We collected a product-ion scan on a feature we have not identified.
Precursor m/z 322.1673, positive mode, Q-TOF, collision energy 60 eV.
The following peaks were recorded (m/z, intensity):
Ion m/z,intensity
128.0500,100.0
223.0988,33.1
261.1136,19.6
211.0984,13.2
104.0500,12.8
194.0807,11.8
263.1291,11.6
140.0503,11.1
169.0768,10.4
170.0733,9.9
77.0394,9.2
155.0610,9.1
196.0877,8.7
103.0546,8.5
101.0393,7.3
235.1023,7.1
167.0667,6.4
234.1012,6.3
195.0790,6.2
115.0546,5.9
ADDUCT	[M+H]+
NEUTRAL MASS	321.1590
PRECURSOR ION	C18H20N5O+
FRAGMENTS	261.1136 C16H13N4+; 223.0988 C13H11N4+; 211.0984 C12H11N4+
DIAGNOSTIC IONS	77.0394 = phenyl
FORMULA	C18H19N5O
RDBE	12
GROUPS	amide; aniline nitrogen; benzene ring; pyrrolidine; pyrazole; pyrimidine
SMILES	n1c(-c2ccccc2)cc(N2CC(C)C(C(N)=O)C2)n2nccc12
